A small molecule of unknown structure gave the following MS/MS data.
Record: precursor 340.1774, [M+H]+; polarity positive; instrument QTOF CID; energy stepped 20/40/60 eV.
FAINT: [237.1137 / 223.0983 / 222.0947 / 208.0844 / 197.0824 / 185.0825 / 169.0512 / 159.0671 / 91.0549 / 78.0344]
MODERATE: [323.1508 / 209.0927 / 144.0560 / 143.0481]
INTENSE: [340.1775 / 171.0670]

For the [M+H]+ case the neutral comes to 340.1774 - 1.0073 = 339.1701 Da.
Mass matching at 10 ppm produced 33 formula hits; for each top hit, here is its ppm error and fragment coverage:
C9H23FN9O2P +1.4 ppm, 81%
C18H21N5O2 +1.8 ppm, 88%
C14H26FNO7 +2.3 ppm, 76%
C13H19F2N9 -8.9 ppm, 67%
C15H22F5N3 -9.6 ppm, 68%
Formula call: C18H21N5O2 | +1.8 ppm | RDBE 11
So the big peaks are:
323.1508 C18H19N4O2+, loss of ammonia (H3N)
237.1137 C14H13N4+, loss of C4H9NO2
185.0825 C10H9N4+, loss of C8H13NO2
171.0670 C9H7N4+, loss of C9H15NO2
169.0512 C9H5N4+, loss of C9H17NO2
159.0671 C8H7N4+, loss of C10H15NO2
144.0560 C8H6N3+, loss of C10H16N2O2
91.0549 C7H7+, loss of C11H15N5O2
78.0344 C5H4N+, loss of C13H18N4O2
Best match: (2R,3S)-2-(1-{3-cyanoimidazo[1,2-a]pyridin-2-yl}piperidin-4-yl)oxolane-3-carboxamide (C18H21N5O2), SMILES N#Cc1c(N2CCC(C3OCCC3C(N)=O)CC2)nc2ccccn12
